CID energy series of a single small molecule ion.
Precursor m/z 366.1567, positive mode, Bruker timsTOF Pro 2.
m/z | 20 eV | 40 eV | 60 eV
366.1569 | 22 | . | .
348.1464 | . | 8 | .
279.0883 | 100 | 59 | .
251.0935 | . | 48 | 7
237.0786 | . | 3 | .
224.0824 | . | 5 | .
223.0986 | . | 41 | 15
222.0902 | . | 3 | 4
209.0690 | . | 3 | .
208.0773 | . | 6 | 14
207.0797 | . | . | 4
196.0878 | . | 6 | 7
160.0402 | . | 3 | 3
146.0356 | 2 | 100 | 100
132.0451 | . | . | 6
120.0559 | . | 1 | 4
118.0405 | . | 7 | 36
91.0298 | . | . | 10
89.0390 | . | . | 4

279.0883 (C15H11N4O2+) dominates at low energy and 146.0356 (C7H4N3O+) at high energy.
ADDUCT: [M+H]+
FORMULA: C19H19N5O3
SMILES: Cc1ccc(NC(=O)c2cn3cccnc3n2)cc1C(=O)N1CCOCC1
